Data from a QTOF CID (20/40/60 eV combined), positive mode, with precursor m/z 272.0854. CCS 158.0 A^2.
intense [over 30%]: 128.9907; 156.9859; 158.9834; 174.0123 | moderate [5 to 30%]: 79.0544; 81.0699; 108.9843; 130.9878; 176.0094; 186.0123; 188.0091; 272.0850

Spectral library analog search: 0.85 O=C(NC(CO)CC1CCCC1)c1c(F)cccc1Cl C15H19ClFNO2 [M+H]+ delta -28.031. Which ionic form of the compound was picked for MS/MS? [M+H]+. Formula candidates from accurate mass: C13H15ClFNO2 (+2.2 ppm), C8H16Cl2FN5 (+5.3 ppm), C12H18NO2PS (-5.4 ppm); 27 CHNOPSFCl formulas within 10 ppm. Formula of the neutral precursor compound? C13H15ClFNO2. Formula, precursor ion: C13H16ClFNO2+. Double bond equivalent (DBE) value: 6. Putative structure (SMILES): O=C(NCCC1CCCO1)c1cc(Cl)ccc1F. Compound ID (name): 5-chloro-2-fluoro-N-[2-(oxolan-2-yl)ethyl]benzamide.
